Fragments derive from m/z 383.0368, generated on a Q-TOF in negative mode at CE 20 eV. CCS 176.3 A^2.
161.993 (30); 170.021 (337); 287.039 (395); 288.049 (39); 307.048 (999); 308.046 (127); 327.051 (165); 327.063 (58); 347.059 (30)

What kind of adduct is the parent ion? [M+Cl]-
Which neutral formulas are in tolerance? C14H17FO7S (-1.4 ppm), C13H12F4N4OS (+1.7 ppm), C14H8N10S (+5.7 ppm); 118 CHNOPSFCl formulas within 10 ppm
Formula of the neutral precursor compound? C13H12F4N4OS
So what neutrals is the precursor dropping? ClH (hydrogen chloride) to 347.059
Molecular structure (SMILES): O=C(Nc1cccc(F)c1)C(C)Sc1nncn1CC(F)(F)F
Identify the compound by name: N-(3-fluorophenyl)-2-{[4-(2,2,2-trifluoroethyl)-4H-1,2,4-triazol-3-yl]sulfanyl}propanamide
